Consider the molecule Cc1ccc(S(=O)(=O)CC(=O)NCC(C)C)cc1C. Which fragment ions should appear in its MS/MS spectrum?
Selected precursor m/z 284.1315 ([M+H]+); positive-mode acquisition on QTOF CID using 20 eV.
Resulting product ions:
MAJOR, over 30%: 74.096,169.032,210.059,284.132
MODERATE, 5 to 30%: 105.070,178.053,211.043,228.069
Ion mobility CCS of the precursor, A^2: 168.4
